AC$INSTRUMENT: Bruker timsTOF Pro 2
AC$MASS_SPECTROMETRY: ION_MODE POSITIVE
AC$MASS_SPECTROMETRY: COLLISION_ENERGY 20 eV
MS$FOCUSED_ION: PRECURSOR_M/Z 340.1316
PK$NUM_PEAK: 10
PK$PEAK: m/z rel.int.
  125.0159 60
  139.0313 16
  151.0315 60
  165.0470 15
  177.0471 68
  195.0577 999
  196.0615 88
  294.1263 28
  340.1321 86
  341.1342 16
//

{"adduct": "[M+H]+", "neutral_mass": "339.1237", "candidate_formulas": "C10H21F4N3O3S (+1.0 ppm), C17H22ClNO4 (+1.7 ppm), C10H19ClF5N5 (-1.7 ppm), C12H22FN3O5S (-6.2 ppm), C13H26NO5PS (-7.7 ppm); 58 CHNOPSFCl formulas within 10 ppm", "formula": "C17H22ClNO4", "precursor_ion": "C17H23ClNO4+", "fragments": "195.0577 C11H12ClO+; 177.0471 C11H10Cl+; 151.0315 C9H8Cl+; 125.0159 C7H6Cl+", "smiles": "CCCC(NC(=O)C1(c2ccccc2Cl)CCOCC1)C(=O)O"}
